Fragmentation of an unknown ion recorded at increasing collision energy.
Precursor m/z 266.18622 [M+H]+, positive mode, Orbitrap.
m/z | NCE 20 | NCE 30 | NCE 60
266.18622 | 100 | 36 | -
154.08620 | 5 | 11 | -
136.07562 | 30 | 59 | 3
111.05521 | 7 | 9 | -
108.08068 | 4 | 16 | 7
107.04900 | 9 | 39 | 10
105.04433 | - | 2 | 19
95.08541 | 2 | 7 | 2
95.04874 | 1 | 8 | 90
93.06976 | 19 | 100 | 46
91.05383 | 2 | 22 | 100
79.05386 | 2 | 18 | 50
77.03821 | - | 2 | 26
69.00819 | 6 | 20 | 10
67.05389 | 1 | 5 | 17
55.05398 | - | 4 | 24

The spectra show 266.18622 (C14H24N3O2+) as the strongest signal at low energy, with 91.05383 (C7H7+) taking its place at high energy.
From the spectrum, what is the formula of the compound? C14H23N3O2
Give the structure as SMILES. CCOC1CC2(CCN(c3nc(C(C)C)no3)C2)C1
